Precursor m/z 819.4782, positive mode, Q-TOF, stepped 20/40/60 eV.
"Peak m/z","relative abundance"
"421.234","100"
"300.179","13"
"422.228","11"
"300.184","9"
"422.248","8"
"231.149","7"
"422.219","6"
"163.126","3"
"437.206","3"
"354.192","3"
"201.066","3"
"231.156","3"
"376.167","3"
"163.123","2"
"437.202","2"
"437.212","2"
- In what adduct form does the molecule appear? [2M+Na]+
- Deduce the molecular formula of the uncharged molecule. C21H30N6O2
- RDBE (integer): 10
- Structure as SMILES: Cc1nc(C)c(CCC(=O)N2CCN(c3ccc(CN(C)C)cn3)CC2)c(=O)[nH]1
